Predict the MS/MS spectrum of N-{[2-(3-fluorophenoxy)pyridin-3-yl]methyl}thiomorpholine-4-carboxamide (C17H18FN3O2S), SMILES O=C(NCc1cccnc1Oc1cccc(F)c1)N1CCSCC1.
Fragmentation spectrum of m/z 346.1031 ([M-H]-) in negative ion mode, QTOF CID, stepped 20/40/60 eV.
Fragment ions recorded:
(94.030,3) <C5H4NO->,(102.039,100) <C4H8NS->,(110.042,10),(111.025,65) <C6H4FO->,(121.031,5),(133.023,2),(188.052,8) <C11H7FNO->,(217.078,22),(243.058,16) <C13H8FN2O2->,(286.102,27) <C15H16N3OS->,(346.102,10) <C17H17FN3O2S->
CCS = 184.9
